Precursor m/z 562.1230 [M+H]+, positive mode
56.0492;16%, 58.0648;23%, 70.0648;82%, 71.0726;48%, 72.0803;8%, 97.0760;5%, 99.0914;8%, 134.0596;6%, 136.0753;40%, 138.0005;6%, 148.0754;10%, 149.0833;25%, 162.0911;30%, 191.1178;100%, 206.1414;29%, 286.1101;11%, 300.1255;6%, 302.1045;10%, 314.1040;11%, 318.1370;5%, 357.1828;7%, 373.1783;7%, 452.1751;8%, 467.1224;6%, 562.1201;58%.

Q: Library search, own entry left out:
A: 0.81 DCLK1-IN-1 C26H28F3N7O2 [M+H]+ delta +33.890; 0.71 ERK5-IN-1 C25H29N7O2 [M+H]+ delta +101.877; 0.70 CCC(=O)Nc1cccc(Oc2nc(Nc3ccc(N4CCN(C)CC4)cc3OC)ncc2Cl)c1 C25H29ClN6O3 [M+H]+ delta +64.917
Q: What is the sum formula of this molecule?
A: C23H28BrN7O3S
Q: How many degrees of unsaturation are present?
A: 13
Q: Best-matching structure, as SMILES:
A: n1cc(Br)c(Nc2ccccc2S(=O)(=O)NC)nc1Nc1ccc(N2CCN(C)CC2)cc1OC
Q: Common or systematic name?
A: ALK inhibitor 1
Q: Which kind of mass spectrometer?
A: Orbitrap ID-X
Q: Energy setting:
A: stepped or merged NCE 20/45/60
